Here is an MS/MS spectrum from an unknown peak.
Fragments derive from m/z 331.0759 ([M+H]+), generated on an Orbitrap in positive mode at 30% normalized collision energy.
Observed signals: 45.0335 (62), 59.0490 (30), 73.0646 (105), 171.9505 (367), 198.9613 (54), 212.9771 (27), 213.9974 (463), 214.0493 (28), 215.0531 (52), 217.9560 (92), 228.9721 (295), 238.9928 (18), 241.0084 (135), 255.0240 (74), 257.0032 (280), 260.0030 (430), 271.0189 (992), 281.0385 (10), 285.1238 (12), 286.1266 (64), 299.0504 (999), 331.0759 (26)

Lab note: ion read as [M+H]+, so M = 331.0759 - 1.0073 = 330.0686 Da.
The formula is C12H19BrN4O2 (-1.6 ppm, RDBE 5).
With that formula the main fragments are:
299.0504 C11H16BrN4O+, loss of methanol (CH4O)
271.0189 C9H12BrN4O+, loss of C3H8O
260.0030 C8H11BrN3O2+, loss of C4H9N
257.0032 C8H10BrN4O+, loss of C4H10O
241.0084 C8H10BrN4+, loss of C4H10O2
228.9721 C6H6BrN4O+, loss of C6H14O
213.9974 C7H9BrN3+, loss of C5H11NO2
171.9505 C4H3BrN3+, loss of C8H17NO2
73.0646 C4H9O+, loss of C8H11BrN4O
Here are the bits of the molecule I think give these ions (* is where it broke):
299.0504 *CCCNC(=O)c1nc(NC(C)C)ncc1Br
271.0189 *CNC(=O)c1nc(NC(C)C)ncc1Br
260.0030 *OCCCNC(=O)c1nc(*)ncc1Br
257.0032 *NC(=O)c1nc(NC(C)C)ncc1Br
Pretty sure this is COCCCNC(=O)c1nc(NC(C)C)ncc1Br - formula checks out as C12H19BrN4O2.
Isomers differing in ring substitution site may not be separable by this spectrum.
